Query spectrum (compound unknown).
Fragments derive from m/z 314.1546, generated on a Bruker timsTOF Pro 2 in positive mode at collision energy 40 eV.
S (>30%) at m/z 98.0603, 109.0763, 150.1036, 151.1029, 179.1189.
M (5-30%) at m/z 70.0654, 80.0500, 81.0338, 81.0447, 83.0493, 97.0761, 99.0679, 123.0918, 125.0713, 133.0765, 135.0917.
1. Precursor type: [M+H]+
2. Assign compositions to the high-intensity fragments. 179.1189 C10H15N2O+; 150.1036 C8H12N3+; 123.0918 C7H11N2+; 109.0763 C6H9N2+; 99.0679 C5H9NO+; 98.0603 C5H8NO+; 97.0761 C5H9N2+; 80.0500 C5H6N+
3. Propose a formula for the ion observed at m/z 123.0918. C7H11N2+
4. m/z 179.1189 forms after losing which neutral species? C4H9NO2S
5. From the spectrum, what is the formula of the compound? C14H23N3O3S
6. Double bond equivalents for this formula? 5
7. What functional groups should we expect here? sulfonamide; pyrazole
8. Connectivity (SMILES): C=CCCS(=O)(=O)NC1CCCOC1c1cnn(CC)c1
